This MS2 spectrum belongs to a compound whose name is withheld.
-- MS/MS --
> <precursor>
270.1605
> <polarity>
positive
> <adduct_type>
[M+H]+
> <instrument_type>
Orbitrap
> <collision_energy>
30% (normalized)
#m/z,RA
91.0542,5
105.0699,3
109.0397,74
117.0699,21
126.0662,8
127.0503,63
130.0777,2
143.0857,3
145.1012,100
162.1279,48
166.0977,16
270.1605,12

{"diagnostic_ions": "91.0542 = benzyl/tropylium", "formula": "C16H19N3O", "rdbe": "9", "groups": "amide; benzene ring; pyrazole", "smiles": "CCC1Cc2ccccc2CN1C(=O)c1cc(C)[nH]n1"}
